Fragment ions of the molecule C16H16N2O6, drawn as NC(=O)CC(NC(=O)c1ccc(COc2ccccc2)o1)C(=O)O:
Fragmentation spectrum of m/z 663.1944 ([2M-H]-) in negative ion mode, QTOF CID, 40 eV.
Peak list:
93.0338:7 110.0244:3 113.0047:2 113.0386:12 114.0225:4 123.0291:4 150.0571:8 194.0678:17 216.0652:9 217.0776:3 313.0835:44 331.0948:100
